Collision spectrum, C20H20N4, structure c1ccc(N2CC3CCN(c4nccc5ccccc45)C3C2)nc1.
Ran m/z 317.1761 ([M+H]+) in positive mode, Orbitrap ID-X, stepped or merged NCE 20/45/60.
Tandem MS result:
317.176 100 C20H21N4+
223.123 25 C15H15N2+
211.123 3 C14H15N2+
181.076 4 C12H9N2+
173.107 30 C11H13N2+
169.076 8 C11H9N2+
158.084 2 C10H10N2+
157.076 8 C10H9N2+
146.060 3
145.076 9 C9H9N2+
144.068 3 C9H8N2+
107.060 11 C6H7N2+
96.044 3
95.060 4 C5H7N2+
79.054 3 C6H7+
67.054 2 C5H7+
